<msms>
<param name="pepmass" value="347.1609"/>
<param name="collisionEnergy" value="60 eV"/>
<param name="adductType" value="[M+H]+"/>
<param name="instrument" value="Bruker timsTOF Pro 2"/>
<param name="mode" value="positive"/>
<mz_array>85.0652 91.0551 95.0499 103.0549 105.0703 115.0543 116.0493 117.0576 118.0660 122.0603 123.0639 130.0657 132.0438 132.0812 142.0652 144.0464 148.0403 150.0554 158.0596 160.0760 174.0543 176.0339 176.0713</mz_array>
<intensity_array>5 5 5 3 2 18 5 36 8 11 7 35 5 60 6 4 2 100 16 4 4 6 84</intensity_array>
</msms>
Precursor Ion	C18H23N2O5+
Fragments	176.0713 C10H10NO2+; 150.0554 C8H8NO2+; 132.0812 C9H10N+
Formula	C18H22N2O5
Rdbe	9
Groups	carboxylic acid, amide, lactam, methoxy, benzene ring
Smiles	COC1(CC(=O)NC2CCc3cc(C(=O)O)ccc3NC2=O)CCC1
